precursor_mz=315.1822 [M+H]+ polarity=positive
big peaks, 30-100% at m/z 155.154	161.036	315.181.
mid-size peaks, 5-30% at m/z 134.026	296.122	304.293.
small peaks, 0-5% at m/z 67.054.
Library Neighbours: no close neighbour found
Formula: C17H22N4O2
Fragments: 161.036 C8H5N2O2+; 155.154 C9H19N2+
Smiles: CN1CCCC2(CCN(C(=O)c3cc(-c4ccoc4)n[nH]3)C2)C1
Instrument: Bruker timsTOF Pro 2
Collision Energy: 20/40/60 eV combined
Ccs: 190.6
